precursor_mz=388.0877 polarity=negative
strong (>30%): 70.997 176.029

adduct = [M-H]-
candidate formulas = C20H15N5O2S (+0.8 ppm), C10H22ClFN7O2PS (-4.1 ppm), C14H26Cl2NO5P (+6.2 ppm), C9H20F5N5O2S2 (-7.4 ppm), C25H15N3S (-9.5 ppm); 153 CHNOPSFCl formulas within 10 ppm
formula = C20H15N5O2S
smiles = c1cnc(-c2nc(C)c(C(=O)Nc3ccc(Oc4cccnc4)cc3)s2)nc1
instrument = Bruker timsTOF Pro 2
collision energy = 40 eV
ccs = 204.0
